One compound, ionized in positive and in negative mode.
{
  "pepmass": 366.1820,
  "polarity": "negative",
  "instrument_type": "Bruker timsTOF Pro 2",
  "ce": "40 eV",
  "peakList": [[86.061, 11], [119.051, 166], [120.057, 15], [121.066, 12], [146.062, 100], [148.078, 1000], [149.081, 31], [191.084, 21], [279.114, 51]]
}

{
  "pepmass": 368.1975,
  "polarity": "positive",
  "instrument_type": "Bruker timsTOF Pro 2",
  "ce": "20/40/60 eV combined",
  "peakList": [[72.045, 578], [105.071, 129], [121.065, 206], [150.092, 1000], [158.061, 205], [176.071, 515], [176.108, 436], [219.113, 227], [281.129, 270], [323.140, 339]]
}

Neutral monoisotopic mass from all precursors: 367.1893 from 366.1820 as [M-H]-, 367.1902 from 368.1975 as [M+H]+.
1. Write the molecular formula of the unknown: C21H25N3O3
2. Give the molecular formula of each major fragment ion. from the [M+H]+ precursor, 323.140 C19H19N2O3+, 176.108 C11H14NO+, 176.071 C10H10NO2+, 150.092 C9H12NO+, 72.045 C3H6NO+
3. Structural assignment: CN(C)C(=O)CC(NC(=O)N1CCc2ccc(O)cc2C1)c1ccccc1
